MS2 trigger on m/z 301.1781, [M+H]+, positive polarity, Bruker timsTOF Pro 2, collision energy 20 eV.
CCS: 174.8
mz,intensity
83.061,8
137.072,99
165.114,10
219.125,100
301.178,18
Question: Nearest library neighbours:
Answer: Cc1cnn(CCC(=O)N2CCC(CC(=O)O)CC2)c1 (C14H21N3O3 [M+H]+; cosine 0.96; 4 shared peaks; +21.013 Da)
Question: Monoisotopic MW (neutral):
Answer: 300.1699
Question: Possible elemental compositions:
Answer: C12H21FN6O2 (-0.6 ppm), C14H25ClN4O (-2.9 ppm), C15H20N6O (+3.2 ppm), C10H26FN4O3P (-6.1 ppm); 22 CHNOPSFCl formulas within 10 ppm
Question: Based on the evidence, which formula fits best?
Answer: C15H20N6O
Question: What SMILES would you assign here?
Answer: C(=O)(CCn1cc(C)cn1)N1CCN(c2ncccn2)CC1
Question: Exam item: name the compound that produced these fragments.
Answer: 3-(4-methyl-1H-pyrazol-1-yl)-1-[4-(pyrimidin-2-yl)piperazin-1-yl]propan-1-one
